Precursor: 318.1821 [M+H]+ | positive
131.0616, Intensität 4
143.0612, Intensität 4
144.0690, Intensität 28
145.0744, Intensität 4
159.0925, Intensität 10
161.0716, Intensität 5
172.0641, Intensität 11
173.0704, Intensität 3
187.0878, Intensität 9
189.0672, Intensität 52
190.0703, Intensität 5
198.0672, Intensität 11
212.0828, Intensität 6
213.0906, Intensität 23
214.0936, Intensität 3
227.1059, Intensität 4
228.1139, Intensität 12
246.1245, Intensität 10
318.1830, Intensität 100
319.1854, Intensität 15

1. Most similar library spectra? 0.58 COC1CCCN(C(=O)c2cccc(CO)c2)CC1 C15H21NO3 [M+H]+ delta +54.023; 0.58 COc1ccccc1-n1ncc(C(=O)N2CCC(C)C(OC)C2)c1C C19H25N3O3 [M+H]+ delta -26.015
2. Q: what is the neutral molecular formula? C17H23N3O3
3. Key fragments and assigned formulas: 228.1139 C13H14N3O+; 189.0672 C10H9N2O2+; 144.0690 C9H8N2+
4. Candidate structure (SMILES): CCOC1CC(N(C)C(=O)c2ccc3c(c2)nc(CO)n3C)C1
5. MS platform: Bruker timsTOF Pro 2
6. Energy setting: 20/40/60 eV combined
7. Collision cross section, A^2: 188.4
